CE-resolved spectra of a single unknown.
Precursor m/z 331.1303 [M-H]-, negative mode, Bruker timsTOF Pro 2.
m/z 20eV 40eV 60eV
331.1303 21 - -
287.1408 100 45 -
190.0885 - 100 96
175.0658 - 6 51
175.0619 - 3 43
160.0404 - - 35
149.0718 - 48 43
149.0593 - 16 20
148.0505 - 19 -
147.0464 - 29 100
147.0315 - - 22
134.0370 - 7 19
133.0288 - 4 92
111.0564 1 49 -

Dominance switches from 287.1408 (C16H19N2O3-) to 147.0464 (C9H7O2-) across the collision energy range.
Determine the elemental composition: C17H20N2O5. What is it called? 2-{[2-(2,4-dimethoxyphenyl)pyrrolidin-1-yl]methyl}-1,3-oxazole-4-carboxylic acid. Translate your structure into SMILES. COc1ccc(C2CCCN2Cc2nc(C(=O)O)co2)c(OC)c1.
